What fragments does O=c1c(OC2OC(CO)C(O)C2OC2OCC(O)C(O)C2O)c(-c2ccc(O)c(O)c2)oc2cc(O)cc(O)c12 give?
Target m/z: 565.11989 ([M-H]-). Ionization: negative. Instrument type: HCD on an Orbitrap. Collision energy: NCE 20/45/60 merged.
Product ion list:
strong at m/z 271.02388 [C14H7O6-], 300.02594 [C15H8O7-].
medium at m/z 243.02925, 255.02917 [C14H7O5-], 565.12030 [C25H25O15-].
weak at m/z 151.00361 [C7H3O4-], 178.99773, 254.02159 [C14H6O5-].
